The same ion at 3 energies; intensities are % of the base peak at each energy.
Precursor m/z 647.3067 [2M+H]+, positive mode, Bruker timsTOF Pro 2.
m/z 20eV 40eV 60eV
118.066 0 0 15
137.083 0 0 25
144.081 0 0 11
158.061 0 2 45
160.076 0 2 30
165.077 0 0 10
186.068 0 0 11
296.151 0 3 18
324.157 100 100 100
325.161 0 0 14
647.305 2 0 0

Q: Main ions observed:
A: 324.157 C16H18N7O+; 186.068 C10H8N3O+; 165.077 C7H9N4O+; 137.083 C6H9N4+
Q: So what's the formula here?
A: C16H17N7O
Q: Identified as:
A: 5-methyl-4-{3-methyl-5H,6H,7H,8H-[1,2,4]triazolo[4,3-a]pyrazine-7-carbonyl}-1-phenyl-1H-1,2,3-triazole
Q: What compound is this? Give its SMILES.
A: Cc1c(C(=O)N2CCn3c(C)nnc3C2)nnn1-c1ccccc1
